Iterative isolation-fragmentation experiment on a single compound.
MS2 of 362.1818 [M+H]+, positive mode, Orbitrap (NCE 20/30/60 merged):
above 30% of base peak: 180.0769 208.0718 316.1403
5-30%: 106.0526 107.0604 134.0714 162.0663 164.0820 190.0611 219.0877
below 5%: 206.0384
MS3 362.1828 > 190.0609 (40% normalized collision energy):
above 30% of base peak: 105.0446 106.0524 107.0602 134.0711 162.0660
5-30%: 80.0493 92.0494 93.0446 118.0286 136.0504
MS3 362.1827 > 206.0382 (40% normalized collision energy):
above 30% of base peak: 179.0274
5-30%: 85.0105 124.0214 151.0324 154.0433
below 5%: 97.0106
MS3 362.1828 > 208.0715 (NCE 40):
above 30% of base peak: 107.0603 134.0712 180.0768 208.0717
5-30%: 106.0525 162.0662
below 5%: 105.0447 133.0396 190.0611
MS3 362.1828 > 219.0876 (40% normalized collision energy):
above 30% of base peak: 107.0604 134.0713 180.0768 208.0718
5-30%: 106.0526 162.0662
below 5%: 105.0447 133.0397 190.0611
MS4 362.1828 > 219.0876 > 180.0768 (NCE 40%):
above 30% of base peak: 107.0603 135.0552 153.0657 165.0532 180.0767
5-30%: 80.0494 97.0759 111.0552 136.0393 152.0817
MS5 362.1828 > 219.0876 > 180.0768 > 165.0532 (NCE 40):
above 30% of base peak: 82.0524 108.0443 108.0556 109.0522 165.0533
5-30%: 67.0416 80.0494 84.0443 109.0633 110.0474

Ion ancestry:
C17H24N5O4+ -(C8H16N2O2)-> C9H8N3O2+
C17H24N5O4+ -(C7H13NO2)-> C10H11N4O2+ -(C2HN)-> C8H10N3O2+ -(CH3)-> C7H7N3O2+
formula	C17H23N5O4
smiles	Cc1cc(C(=O)N2CCC(NC(=O)OCC)CC2)c2c(=O)[nH]n(C)c2n1
